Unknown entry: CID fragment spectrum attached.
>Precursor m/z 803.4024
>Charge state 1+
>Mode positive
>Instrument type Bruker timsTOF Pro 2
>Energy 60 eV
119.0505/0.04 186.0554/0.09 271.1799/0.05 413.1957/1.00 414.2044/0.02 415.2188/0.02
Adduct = [2M+Na]+
Formula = C23H26N4O2
Groups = amide; aniline nitrogen; nitrile; benzene ring; pyridine; piperidine
Smiles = Cc1cccc(C(=O)N2CCC(C3OCCC3Nc3ccc(C#N)cn3)CC2)c1
